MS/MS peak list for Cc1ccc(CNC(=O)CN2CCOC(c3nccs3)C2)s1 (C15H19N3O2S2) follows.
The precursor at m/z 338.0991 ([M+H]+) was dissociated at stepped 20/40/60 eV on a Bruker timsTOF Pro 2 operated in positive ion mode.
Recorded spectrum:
Product m/z;relative abundance;ion
77.038;5;
78.046;4;
98.060;3;C5H8NO+
111.027;100;C6H7S+
113.022;5;
183.059;10;C8H11N2OS+
228.081;3;C9H14N3O2S+
338.100;15;C15H20N3O2S2+
Ion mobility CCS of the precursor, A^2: 179.7
